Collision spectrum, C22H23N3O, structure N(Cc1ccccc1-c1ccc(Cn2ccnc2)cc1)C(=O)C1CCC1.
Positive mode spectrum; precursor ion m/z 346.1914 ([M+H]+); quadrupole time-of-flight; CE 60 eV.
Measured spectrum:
```
141.0703(4)
153.0706(3) = C12H9+
165.0706(17) = C13H9+
166.0775(23) = C13H10+
177.0701(5) = C14H9+
178.0782(100) = C14H10+
179.0857(83) = C14H11+
181.1022(3) = C14H13+
```
Collision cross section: 182.1
